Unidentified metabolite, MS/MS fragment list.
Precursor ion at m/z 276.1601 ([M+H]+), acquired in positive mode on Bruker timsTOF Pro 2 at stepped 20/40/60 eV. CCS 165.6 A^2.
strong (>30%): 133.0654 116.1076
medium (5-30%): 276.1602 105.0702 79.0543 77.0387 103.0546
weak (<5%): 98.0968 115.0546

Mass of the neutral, [M+H]+ basis: 276.1601 - 1.0073 = 275.1528 Da
The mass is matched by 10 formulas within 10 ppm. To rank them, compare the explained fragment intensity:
C16H21NO3 +2.5 ppm, 100%
C9H21N7OS 0.0 ppm, 39%
C10H22N5O2P +6.2 ppm, 39%
C9H18FN7O2 +8.1 ppm, 39%
C13H22FNO4 -1.7 ppm, 28%
With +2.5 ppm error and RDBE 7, C16H21NO3 fits the fragments better than the alternatives.
With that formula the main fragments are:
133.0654 C9H9O+, loss of C7H13NO2
116.1076 C6H14NO+, loss of C10H8O2
105.0702 C8H9+, loss of C8H13NO3
103.0546 C8H7+, loss of C8H15NO3
79.0543 C6H7+, loss of C10H15NO3
77.0387 C6H5+, loss of C10H17NO3; phenyl
Structure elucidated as CC1CN(C(=O)Cc2ccc3c(c2)CCO3)C(C)CO1; its formula is C16H21NO3.
